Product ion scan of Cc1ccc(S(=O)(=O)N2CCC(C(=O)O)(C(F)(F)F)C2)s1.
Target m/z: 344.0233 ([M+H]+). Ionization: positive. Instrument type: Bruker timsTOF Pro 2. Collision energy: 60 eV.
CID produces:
179.0336 = 2.5%
146.0417 = 8.8%
145.0465 = 2.1%
136.0372 = 5.3%
126.0386 = 2.3%
118.0482 = 7.1%
116.0323 = 3.0%
113.0060 = 56.7%
109.0258 = 2.8%
98.0398 = 13.6%
97.0112 = 43.0%
96.0464 = 2.2%
91.0360 = 4.1%
89.0196 = 2.4%
85.0117 = 100.0%
78.0339 = 3.6%
77.0203 = 13.8%
69.0346 = 3.2%
68.9803 = 7.2%
